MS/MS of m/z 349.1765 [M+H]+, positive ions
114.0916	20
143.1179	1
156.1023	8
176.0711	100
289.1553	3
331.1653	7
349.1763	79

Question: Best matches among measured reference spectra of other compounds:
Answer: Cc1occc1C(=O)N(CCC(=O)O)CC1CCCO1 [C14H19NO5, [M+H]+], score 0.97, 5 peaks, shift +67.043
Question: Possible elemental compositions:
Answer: C18H24N2O5 (+2.0 ppm), C17H25N4O2P (-6.6 ppm), C21H26F2S (-8.9 ppm); 54 CHNOPSFCl formulas within 10 ppm
Question: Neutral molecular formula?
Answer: C18H24N2O5
Question: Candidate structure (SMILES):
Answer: CC(=O)NCc1ccc(C(=O)N(CCC(=O)O)CC2CCCO2)cc1
Question: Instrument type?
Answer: Bruker timsTOF Pro 2
Question: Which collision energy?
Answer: 20 eV
Question: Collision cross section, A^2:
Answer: 181.2
